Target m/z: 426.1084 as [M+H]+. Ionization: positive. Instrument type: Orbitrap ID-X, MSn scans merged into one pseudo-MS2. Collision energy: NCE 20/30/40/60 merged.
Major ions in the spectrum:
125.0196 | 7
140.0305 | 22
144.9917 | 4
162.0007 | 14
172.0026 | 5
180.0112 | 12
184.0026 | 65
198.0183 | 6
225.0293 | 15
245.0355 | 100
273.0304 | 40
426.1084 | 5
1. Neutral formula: C19H18F3N3O3S
2. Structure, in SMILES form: COc1ccc(OC)c(NC(=O)CN(C)c2nc3c(C(F)(F)F)cccc3s2)c1
